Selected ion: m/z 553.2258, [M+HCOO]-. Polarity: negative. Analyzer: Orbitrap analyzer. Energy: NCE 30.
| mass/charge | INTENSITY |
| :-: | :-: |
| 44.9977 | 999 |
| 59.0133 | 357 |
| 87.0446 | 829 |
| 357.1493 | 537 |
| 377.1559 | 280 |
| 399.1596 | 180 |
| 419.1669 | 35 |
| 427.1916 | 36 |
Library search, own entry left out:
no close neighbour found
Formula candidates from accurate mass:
C27H34F2O7 (+0.7 ppm), C25H34ClF5N2O (-0.8 ppm), C24H39Cl2FN2O4 (+1.0 ppm); 152 CHNOPSFCl formulas within 5 ppm
Candidate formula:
C27H34F2O7
What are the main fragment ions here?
87.0446 C4H7O2-; 59.0133 C2H3O2-; 44.9977 CHO2-
So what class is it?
Lipids and lipid-like molecules > Steroids and steroid derivatives > Pregnane steroids
Present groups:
ester; ketone; alcohol; steroid-type tetracycle
Can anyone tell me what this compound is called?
difluprednate
What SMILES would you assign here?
CCCC(=O)OC1(C(=O)COC(C)=O)CCC2C3CC(F)C4=CC(=O)C=CC4(C)C3(F)C(O)CC21C
